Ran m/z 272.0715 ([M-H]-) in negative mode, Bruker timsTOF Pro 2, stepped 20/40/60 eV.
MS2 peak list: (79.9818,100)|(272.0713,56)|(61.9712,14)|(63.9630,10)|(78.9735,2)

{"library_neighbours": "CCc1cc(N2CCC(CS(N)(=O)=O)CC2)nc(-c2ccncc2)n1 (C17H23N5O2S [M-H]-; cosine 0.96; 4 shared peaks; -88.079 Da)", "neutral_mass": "273.0783", "formula": "C10H15N3O4S", "smiles": "C(NC(=O)c1cccnc1OC)C(C)S(N)(=O)=O"}
